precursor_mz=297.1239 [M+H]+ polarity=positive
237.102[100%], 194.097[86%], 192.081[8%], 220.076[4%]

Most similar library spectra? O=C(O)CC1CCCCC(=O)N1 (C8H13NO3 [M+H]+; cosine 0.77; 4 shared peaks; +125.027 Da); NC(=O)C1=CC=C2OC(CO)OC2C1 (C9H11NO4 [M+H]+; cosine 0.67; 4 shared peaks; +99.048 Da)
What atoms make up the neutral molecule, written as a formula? C17H16N2O3
Tentative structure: CC(=O)OC1Cc2ccccc2N(C(N)=O)c2ccccc21
Name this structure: Eslicarbazepine acetate
Instrument: Orbitrap ID-X
Energy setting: 20% (normalized)
